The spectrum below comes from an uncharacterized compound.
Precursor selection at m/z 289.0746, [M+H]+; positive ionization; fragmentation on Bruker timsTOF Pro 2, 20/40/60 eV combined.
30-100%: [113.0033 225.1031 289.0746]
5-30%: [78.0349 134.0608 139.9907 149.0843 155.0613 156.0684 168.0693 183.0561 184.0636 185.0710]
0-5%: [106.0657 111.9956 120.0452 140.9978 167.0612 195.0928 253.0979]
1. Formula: C15H13ClN2O2
2. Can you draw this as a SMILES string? CC1COc2ccccc2N1C(=O)c1ccncc1Cl
3. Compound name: 4-(3-chloropyridine-4-carbonyl)-3-methyl-3,4-dihydro-2H-1,4-benzoxazine
